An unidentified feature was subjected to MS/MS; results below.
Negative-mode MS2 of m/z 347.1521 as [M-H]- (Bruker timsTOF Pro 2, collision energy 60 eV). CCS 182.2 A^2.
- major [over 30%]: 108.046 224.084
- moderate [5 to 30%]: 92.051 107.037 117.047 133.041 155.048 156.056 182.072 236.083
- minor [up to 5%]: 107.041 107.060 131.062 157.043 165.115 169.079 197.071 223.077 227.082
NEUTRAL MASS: 348.1586
FRAGMENTS: 224.084 C13H10N3O-, 133.041 C7H5N2O-, 117.047 C7H5N2-, 108.046 C6H6NO-, 92.051 C6H6N-
FORMULA: C20H20N4O2
RDBE: 13
GROUPS: amide, aniline nitrogen, benzene ring, pyridine
NAME: 6-methyl-4-oxo-N-(2-{[2-(pyridin-2-yl)ethyl]amino}phenyl)-1,4-dihydropyridine-3-carboxamide
SMILES: Cc1cc(=O)c(C(=O)Nc2ccccc2NCCc2ccccn2)c[nH]1
